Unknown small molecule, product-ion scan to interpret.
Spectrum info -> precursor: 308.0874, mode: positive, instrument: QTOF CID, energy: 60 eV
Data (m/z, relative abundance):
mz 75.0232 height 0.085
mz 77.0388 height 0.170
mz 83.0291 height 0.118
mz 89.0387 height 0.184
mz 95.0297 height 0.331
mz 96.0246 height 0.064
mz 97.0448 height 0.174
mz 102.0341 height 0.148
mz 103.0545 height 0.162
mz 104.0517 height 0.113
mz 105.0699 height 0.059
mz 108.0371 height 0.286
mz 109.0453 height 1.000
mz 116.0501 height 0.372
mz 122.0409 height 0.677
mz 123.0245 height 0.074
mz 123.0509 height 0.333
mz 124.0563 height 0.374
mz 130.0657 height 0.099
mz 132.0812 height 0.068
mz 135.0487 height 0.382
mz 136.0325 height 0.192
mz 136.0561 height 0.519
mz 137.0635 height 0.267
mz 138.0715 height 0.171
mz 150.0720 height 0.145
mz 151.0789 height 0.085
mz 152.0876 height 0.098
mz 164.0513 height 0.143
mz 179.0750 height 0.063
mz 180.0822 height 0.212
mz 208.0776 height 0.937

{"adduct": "[M+H]+", "formula": "C14H14FN3O2S", "smiles": "O=C(Nc1nccs1)c1ccc(N2CCOCC2)c(F)c1", "name": "3-fluoro-4-(morpholin-4-yl)-N-(1,3-thiazol-2-yl)benzamide"}
